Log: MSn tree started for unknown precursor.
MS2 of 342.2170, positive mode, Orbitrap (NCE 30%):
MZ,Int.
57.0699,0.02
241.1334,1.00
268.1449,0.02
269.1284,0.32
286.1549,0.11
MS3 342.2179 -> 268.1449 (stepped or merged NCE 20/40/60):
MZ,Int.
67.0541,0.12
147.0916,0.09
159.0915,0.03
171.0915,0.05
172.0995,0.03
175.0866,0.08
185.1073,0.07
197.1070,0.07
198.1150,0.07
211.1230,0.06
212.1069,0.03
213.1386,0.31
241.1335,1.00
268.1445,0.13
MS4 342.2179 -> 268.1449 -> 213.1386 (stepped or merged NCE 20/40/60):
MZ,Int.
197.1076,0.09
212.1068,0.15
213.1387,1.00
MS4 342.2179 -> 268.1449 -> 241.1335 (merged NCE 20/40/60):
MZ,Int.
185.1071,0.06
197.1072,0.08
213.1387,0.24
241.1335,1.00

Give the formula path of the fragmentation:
C20H28N3O2+ -(C4H10O)-> C16H18N3O+ -(C2HNO)-> C14H17N2+
C20H28N3O2+ -(C4H10O)-> C16H18N3O+ -(CHN)-> C15H17N2O+
{"adduct": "[M+H]+", "formula": "C20H27N3O2", "smiles": "Cc1cc2c(cc1C)N(CC(=O)NC(C)(C)C)C(=O)C1CCCC1=N2"}
